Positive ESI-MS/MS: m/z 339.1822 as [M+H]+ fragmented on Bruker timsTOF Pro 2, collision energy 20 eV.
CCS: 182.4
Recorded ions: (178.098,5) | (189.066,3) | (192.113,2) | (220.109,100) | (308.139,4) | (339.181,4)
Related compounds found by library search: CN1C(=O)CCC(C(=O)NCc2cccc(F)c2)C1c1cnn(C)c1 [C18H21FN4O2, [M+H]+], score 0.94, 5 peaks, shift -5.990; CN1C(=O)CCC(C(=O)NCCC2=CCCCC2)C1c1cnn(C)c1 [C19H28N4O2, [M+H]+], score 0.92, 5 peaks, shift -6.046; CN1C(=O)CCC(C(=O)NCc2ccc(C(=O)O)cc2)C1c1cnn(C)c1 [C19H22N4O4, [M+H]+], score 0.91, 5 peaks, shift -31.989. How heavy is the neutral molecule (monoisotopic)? 338.1743. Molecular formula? C19H22N4O2. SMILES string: CN1C(=O)CCC(C(=O)N2Cc3ccccc3C2)C1c1cnn(C)c1.
